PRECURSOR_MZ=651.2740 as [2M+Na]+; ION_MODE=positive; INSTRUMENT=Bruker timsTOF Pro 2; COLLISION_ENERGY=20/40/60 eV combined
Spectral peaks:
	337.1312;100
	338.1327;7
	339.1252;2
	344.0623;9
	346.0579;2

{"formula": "C13H22N4O3S", "precursor_ion": "C26H44N8NaO6S2+"}
